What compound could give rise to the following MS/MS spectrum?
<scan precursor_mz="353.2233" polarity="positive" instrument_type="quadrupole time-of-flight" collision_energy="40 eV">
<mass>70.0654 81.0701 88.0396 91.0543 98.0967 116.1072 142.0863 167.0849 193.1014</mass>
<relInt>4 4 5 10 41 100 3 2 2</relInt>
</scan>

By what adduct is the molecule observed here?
[M+H]+
Assigned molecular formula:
C22H28N2O2
Identify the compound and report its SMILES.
O=C(NCCC(c1ccccc1)c1ccccc1)N1CCCC(CO)C1
